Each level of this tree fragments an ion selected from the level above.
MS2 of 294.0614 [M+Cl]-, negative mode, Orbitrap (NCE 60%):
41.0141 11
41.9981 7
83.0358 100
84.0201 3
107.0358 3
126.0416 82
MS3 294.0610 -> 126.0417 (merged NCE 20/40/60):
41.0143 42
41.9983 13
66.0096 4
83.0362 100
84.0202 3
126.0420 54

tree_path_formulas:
C8H13ClN5O5- -(C5H9ClO4)-> C3H4N5O-
{"formula": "C8H13N5O5", "smiles": "Nc1nc(N)n(C2OC(CO)C(O)C2O)c(=O)n1", "name": "6-Amino-5-azacytidine"}
